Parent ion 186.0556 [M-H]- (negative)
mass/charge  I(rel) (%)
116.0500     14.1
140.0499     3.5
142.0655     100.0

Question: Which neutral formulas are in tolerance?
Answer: C6H10ClN5 (+2.2 ppm), C11H9NO2 (-2.4 ppm), C6H9F4NO (+4.5 ppm)
Question: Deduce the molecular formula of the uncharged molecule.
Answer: C11H9NO2
Question: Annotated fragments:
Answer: 142.0655 C10H8N-, 140.0499 C10H6N-, 116.0500 C8H6N-
Question: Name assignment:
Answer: 3-Indoleacrylic acid
Question: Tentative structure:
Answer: O=C(O)C=Cc1c[nH]c2ccccc12
Question: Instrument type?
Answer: Orbitrap ID-X
Question: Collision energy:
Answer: NCE 60
